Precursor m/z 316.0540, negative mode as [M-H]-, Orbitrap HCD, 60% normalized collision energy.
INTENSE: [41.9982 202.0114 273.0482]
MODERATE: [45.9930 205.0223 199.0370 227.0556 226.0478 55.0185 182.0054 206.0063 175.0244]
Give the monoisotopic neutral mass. 317.0623
Formula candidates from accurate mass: C11H21Cl2NO3S (-2.0 ppm), C12H10F3N3O4 (-3.4 ppm), C12H16ClN3O3S (+3.7 ppm), C13H14F2NO4P (-5.0 ppm); 36 CHNOPSFCl formulas within 5 ppm
Molecular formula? C12H10F3N3O4
Class-specific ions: 41.9982 = cyanate
Anyone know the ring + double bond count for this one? 8
Class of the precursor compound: Imidazolidines
SMILES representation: N1C(=O)N(c2ccc([N+](=O)[O-])c(C(F)(F)F)c2)C(=O)C1(C)C
What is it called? nilutamide
